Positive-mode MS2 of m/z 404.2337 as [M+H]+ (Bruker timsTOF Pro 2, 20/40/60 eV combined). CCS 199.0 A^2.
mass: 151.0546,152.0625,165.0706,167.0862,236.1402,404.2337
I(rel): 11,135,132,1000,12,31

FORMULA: C25H29N3O2
SMILES: CC(NC(=O)CN1CCN(C(c2ccccc2)c2ccccc2)CC1)c1ccco1
